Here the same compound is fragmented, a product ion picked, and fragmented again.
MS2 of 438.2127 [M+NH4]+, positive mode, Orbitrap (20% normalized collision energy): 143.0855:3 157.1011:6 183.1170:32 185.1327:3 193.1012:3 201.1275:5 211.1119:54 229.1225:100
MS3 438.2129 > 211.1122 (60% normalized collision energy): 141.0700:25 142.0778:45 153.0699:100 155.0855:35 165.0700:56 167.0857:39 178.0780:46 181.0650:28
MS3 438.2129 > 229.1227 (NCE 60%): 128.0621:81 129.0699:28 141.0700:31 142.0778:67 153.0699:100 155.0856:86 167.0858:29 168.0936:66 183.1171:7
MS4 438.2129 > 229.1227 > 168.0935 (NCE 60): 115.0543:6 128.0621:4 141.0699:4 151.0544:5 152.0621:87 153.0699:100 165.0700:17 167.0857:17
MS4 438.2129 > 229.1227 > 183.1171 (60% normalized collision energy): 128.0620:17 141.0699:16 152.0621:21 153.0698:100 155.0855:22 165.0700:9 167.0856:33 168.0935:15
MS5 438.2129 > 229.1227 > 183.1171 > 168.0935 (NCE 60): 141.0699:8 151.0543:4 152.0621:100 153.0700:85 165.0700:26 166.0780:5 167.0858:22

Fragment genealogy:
C22H32NO8+ -(C7H17NO7)-> C15H15O+
C22H32NO8+ -(C7H15NO6)-> C15H17O2+ -(CH2O2)-> C14H15+ -(CH3)-> C13H12+
Empirical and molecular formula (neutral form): C22H28O8. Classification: Lipids and lipid-like molecules > Prenol lipids. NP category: Terpenoids; Sesquiterpenoids. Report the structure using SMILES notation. C=C1C(=O)OC2C=C(C)C(OC(C)=O)CC=C(C)CC(OC(=O)C(=CCO)CO)C12.
